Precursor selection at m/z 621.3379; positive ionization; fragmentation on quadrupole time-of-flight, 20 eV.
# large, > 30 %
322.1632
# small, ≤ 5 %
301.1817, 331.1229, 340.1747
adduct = [2M+Na]+
formula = C16H21N5O
fragments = 322.1632 C16H21N5NaO+
